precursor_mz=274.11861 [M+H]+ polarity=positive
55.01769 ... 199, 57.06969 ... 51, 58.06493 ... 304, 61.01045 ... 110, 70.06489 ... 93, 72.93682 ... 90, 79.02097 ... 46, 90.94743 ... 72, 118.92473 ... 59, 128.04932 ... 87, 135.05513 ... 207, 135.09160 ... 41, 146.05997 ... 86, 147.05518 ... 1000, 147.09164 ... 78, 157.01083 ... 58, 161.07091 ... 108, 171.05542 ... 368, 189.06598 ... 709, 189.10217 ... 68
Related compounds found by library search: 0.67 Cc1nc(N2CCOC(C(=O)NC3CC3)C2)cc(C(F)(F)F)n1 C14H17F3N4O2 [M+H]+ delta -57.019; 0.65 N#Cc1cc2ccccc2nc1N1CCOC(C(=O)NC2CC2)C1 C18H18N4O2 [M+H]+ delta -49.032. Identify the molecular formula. C14H15N3O3. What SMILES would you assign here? CC1C(=O)N(c2ccc3c(c2)NC(=O)CC3)C(=O)N1C. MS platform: Orbitrap ID-X. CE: NCE 60.
